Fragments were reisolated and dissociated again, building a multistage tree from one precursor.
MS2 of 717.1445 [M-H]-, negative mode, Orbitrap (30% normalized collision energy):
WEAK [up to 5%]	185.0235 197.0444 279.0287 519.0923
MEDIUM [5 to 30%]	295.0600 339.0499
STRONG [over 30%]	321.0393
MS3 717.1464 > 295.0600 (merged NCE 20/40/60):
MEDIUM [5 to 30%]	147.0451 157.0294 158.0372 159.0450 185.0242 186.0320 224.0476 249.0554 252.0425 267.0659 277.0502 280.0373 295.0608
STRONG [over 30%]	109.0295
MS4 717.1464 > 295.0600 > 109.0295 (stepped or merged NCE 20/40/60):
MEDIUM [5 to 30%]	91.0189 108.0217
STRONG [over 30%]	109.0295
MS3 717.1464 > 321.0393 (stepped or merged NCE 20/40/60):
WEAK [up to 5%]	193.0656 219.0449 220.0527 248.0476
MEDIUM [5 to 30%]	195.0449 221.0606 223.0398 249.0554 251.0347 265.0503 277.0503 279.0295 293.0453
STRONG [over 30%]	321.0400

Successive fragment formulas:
C36H29O16- -(C19H18O11)-> C17H11O5- -(C11H6O3)-> C6H5O2-
C36H29O16- -(C18H20O10)-> C18H9O6-
FORMULA	C36H30O16
SMILES	O=C(C=Cc1ccc(O)c(O)c1C(=Cc1ccc(O)c(O)c1)C(=O)OC(Cc1ccc(O)c(O)c1)C(=O)O)OC(Cc1ccc(O)c(O)c1)C(=O)O
NAME	Salvianolic acid E
